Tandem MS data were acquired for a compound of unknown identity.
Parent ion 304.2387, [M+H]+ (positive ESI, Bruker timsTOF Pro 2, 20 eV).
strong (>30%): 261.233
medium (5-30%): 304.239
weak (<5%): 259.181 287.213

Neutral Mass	303.2311
Precursor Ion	C18H30N3O+
Fragments	261.233 C17H29N2+
Neutral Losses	CHNO (isocyanic acid) to 261.233
Formula	C18H29N3O
Rdbe	6
Groups	tertiary amine; urea; benzene ring
Smiles	C1CCN(C(N)=O)CCN1CCc1ccc(C(C)(C)C)cc1
